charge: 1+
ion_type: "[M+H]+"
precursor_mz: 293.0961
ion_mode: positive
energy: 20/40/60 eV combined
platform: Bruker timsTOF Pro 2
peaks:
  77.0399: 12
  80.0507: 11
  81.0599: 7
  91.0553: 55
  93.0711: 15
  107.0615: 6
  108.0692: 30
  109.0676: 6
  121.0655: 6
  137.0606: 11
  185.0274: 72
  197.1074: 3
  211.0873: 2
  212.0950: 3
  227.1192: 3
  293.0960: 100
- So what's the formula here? C14H16N2O3S
- Molecular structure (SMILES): COc1ccc(C)cc1S(=O)(=O)Nc1ncccc1C
